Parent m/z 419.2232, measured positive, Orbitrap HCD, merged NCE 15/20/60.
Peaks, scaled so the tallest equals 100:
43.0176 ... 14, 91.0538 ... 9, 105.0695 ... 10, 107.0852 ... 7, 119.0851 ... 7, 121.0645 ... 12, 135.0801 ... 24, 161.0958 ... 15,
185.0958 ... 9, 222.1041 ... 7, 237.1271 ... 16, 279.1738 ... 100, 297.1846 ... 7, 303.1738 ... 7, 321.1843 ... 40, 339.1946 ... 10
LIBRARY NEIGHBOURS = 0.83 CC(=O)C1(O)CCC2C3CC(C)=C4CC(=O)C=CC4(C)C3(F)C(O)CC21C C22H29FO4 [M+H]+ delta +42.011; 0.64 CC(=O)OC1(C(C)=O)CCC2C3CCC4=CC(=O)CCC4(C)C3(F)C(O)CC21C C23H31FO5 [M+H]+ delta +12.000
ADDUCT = [M+H]+
NEUTRAL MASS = 418.2156
CANDIDATE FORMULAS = C24H31FO5 (+0.9 ppm), C18H24F2N10 (+1.4 ppm), C14H32F2N6O4S (-3.5 ppm); 50 CHNOPSFCl formulas within 5 ppm
FORMULA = C24H31FO5
GROUPS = ester; ketone; alcohol; steroid-type tetracycle
NAME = Fluorometholone acetate
SMILES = CC(=O)OC1(C(C)=O)CCC2C3CC(C)C4=CC(=O)C=CC4(C)C3(F)C(O)CC21C
